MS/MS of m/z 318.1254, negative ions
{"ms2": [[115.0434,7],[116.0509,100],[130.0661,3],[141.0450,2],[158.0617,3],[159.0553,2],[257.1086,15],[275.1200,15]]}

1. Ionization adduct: [M-H]-
2. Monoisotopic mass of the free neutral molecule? 319.1321
3. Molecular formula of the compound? C19H17N3O2
4. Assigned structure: NC(=O)C1c2ccccc2CCN1C(=O)c1cc2ccccc2[nH]1
5. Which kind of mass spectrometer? Bruker timsTOF Pro 2
6. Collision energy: 40 eV
7. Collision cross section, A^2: 176.7
